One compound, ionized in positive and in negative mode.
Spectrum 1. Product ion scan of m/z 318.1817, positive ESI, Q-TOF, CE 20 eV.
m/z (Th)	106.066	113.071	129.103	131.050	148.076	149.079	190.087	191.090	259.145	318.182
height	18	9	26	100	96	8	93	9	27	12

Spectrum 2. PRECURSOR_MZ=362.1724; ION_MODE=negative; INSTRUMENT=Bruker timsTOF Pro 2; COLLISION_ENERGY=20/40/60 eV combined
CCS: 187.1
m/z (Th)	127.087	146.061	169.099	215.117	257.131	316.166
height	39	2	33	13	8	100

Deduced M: 317.1744 from 318.1817 as [M+H]+; 317.1742 from 362.1724 as [M+HCOO]-.
Composition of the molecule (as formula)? C17H23N3O3
What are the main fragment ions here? from the [M+HCOO]- precursor, 316.166 C17H22N3O3-, 257.131 C15H17N2O2-, 169.099 C8H13N2O2-, 127.087 C6H11N2O-
Connectivity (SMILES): CC(=O)NC(CC(=O)N1CCN(C(C)=O)CC1)c1ccccc1
